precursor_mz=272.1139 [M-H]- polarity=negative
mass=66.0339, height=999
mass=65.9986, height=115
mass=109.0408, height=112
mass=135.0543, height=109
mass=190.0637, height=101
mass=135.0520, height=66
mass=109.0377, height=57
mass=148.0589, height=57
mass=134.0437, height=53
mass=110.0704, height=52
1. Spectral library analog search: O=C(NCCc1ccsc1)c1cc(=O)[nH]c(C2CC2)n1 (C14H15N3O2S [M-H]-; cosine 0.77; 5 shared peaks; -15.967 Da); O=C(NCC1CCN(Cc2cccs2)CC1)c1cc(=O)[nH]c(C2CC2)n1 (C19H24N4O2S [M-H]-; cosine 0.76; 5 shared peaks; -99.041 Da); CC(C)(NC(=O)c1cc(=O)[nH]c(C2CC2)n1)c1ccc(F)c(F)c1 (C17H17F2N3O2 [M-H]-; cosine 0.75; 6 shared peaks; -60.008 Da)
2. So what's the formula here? C13H15N5O2
3. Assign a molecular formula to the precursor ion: C13H14N5O2-
4. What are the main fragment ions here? 135.0543 C7H7N2O-, 109.0408 C5H5N2O-, 66.0339 C4H4N-
5. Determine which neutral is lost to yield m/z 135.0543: C6H7N3O
6. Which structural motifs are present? amide; imidazole; pyrimidine
7. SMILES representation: O=C(NCCc1ncc[nH]1)c1cc(=O)[nH]c(C2CC2)n1
8. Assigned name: 2-cyclopropyl-N-[2-(1H-imidazol-2-yl)ethyl]-6-oxo-1,6-dihydropyrimidine-4-carboxamide
9. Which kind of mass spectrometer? Bruker timsTOF Pro 2
10. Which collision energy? 60 eV
11. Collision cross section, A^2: 165.9
